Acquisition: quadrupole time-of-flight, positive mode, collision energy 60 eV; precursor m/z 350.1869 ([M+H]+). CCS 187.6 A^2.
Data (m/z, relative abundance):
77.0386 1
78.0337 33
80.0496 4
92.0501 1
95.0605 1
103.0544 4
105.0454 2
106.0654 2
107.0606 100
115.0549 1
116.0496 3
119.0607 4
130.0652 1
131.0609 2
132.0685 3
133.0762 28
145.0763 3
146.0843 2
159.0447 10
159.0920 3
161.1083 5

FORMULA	C21H23N3O2
SMILES	Cc1c(C(=O)N(C)C2CCN(c3ccccn3)CC2)oc2ccccc12
